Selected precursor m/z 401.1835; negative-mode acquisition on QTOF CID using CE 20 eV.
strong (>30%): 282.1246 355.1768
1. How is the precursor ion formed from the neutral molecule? [M+CH3COO]-
2. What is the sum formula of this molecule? C18H22N4O3
3. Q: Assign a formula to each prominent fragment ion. 282.1246 C16H16N3O2-
4. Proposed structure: CNC(=O)c1ccc(CN(CC(=O)Nc2cc(C)on2)C2CC2)cc1
